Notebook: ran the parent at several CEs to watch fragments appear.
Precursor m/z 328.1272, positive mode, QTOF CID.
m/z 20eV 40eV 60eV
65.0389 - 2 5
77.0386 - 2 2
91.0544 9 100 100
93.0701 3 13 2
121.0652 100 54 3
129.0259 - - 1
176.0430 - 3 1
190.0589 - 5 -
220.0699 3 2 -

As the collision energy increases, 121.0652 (C8H9O+) gives way to 91.0544 (C7H7+) as the dominant ion.
Adduct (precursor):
[M+H]+
Write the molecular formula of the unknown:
C15H16F3N3O2
Structural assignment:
COc1ccccc1CN(CCO)c1nccc(C(F)(F)F)n1
